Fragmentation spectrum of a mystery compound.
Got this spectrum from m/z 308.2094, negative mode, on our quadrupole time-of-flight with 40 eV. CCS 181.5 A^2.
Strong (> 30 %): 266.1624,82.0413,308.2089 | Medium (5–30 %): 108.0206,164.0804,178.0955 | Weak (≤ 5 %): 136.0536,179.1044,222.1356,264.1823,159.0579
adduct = [M-H]-
neutral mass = 309.2165
precursor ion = C15H26N5O2-
fragments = 266.1624 C12H20N5O2-, 108.0206 C4H2N3O-, 82.0413 C3H4N3-
neutral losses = C3H6 (propene) to 266.1624
formula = C15H27N5O2
rdbe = 5
groups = amide; alcohol; tertiary amine; piperazine; pyrazole
smiles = CC(C(=O)Nc1ccnn1C(C)C)N1CCN(CCO)CC1
name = 2-[4-(2-hydroxyethyl)piperazin-1-yl]-N-[1-(propan-2-yl)-1H-pyrazol-5-yl]propanamide
